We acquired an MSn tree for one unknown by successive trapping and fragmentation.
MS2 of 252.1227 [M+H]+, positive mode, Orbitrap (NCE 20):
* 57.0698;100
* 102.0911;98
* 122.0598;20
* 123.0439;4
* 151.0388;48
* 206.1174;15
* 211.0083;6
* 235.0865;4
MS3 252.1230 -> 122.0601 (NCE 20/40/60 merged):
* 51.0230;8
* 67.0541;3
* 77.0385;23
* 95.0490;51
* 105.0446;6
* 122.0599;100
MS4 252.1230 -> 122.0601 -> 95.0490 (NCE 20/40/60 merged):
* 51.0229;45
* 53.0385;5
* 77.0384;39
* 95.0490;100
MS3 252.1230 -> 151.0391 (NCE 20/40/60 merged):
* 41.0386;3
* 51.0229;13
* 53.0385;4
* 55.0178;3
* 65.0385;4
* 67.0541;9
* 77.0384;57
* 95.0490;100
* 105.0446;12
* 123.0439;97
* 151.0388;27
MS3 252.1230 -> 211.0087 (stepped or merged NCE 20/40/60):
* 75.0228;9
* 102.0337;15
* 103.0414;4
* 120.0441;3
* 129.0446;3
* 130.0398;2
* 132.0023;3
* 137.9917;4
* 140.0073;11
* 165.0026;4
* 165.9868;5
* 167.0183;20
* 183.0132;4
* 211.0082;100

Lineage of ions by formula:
C13H18NO4+ -(C6H10O3)-> C7H8NO+ -(CHN)-> C6H7O+
C13H18NO4+ -(C5H11NO)-> C8H7O3+
- Deduce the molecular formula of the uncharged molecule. C13H17NO4
- SMILES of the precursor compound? CC(C)(C)C(=O)NC(C(=O)O)c1ccc(O)cc1
